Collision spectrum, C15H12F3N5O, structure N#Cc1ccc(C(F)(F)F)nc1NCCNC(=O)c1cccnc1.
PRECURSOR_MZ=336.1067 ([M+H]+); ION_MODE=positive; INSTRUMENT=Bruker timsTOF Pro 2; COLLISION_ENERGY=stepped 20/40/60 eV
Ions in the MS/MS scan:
[78.0338, 77] C5H4N+
[106.0290, 100] C6H4NO+
[144.0560, 2] C8H6N3+
[149.0713, 34] C8H9N2O+
[194.0527, 2] C9H6F2N3+
[214.0592, 10] C9H7F3N3+
[318.0952, 3] C15H11F3N5+
[336.1071, 75] C15H13F3N5O+
